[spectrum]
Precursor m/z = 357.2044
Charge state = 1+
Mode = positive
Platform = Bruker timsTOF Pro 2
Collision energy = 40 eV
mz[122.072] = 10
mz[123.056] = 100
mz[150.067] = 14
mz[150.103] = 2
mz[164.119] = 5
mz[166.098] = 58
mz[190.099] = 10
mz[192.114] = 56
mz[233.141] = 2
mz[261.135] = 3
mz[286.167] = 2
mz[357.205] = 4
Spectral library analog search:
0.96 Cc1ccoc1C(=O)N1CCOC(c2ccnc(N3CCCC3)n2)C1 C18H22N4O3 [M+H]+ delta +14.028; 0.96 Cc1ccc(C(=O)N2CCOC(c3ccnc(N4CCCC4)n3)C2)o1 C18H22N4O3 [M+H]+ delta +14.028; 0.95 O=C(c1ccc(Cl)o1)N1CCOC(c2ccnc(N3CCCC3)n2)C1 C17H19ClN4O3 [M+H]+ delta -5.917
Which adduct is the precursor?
[M+H]+
Mass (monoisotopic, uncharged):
356.1961
Which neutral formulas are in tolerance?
C18H24N6O2 (+2.9 ppm), C16H34FO3PS (+5.9 ppm), C17H31F3O2S (-7.2 ppm), C16H34Cl2N2O2 (-7.3 ppm); 48 CHNOPSFCl formulas within 10 ppm
Best-fit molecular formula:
C18H24N6O2
Formula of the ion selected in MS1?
C18H25N6O2+
Main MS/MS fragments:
192.114 C10H14N3O+; 166.098 C8H12N3O+; 123.056 C6H7N2O+
Degrees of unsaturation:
10
In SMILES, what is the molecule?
Cc1cc(C(=O)N2CCOC(c3ccnc(N4CCCC4)n3)C2)n(C)n1
